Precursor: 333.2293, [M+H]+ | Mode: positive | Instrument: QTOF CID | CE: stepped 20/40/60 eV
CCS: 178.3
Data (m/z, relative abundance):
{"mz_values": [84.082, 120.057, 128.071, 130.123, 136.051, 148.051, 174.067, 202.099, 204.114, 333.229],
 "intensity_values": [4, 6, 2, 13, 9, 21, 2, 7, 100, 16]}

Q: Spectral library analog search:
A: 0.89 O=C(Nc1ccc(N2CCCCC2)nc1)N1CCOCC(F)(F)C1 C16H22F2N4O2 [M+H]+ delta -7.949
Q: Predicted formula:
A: C18H28N4O2
Q: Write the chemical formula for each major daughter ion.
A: 204.114 C11H14N3O+; 202.099 C11H12N3O+; 148.051 C7H6N3O+; 136.051 C6H6N3O+; 130.123 C7H16NO+; 120.057 C6H6N3+; 84.082 C5H10N+
Q: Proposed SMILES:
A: CCOC1CCCN(C(=O)Nc2cccnc2N2CCCCC2)C1
